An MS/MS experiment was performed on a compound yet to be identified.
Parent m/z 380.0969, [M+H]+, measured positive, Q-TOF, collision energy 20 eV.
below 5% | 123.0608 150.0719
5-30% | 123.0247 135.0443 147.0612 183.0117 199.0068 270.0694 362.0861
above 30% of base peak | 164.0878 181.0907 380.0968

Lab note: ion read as [M+H]+, so M = 380.0969 - 1.0073 = 379.0896 Da.
Of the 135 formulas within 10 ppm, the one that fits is C18H18FNO5S (+1.7 ppm, RDBE 10).
With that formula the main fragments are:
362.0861 C18H17FNO4S+, loss of water (H2O)
164.0878 C10H11FN+, loss of C8H8O5S
150.0719 C9H9FN+, loss of C9H10O5S
147.0612 C10H8F+, loss of C8H11NO5S
135.0443 C8H7O2+, loss of C10H12FNO3S
123.0608 C8H8F+, loss of C10H11NO5S
123.0247 C7H4FO+, loss of C11H15NO4S
Conclusion: 4-(2,3-dihydro-1,4-benzodioxine-6-sulfonyl)-2-(4-fluorophenyl)morpholine, C18H18FNO5S, O=S(=O)(c1ccc2c(c1)OCCO2)N1CCOC(c2ccc(F)cc2)C1.
